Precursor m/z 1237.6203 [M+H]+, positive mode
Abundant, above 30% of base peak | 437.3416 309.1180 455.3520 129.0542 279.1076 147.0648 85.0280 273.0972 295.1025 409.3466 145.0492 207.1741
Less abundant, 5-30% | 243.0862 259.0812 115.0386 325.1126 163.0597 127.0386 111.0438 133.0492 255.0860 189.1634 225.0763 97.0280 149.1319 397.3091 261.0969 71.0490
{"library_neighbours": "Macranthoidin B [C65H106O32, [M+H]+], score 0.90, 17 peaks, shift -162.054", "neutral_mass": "1236.6139", "formula": "C59H96O27", "smiles": "CC1OC(OCC2OC(OCC3OC(OC(=O)C45CCC(C)(C)CC4C4=CCC6C7(C)CCC(OC8OCC(O)C(O)C8OC8OC(CO)C(O)C(O)C8O)C(C)(CO)C7CCC6(C)C4(C)CC5)C(O)C(O)C3O)C(O)C(O)C2O)C(O)C(O)C1O", "name": "Cauloside F", "main_family": "Ranunculaceae", "instrument": "Orbitrap ID-X", "collision_energy": "20% (normalized)"}
